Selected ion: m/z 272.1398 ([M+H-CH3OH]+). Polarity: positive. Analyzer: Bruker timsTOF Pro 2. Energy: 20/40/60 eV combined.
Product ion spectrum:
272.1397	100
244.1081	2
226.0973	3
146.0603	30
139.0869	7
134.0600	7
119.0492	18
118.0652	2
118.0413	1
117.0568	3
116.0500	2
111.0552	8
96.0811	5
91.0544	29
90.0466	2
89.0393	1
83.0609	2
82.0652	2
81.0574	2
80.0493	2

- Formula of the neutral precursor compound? C16H21N3O3
- Molecular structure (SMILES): COCc1ccccc1C(=O)N1CCC2C(C1)NC(=O)N2C
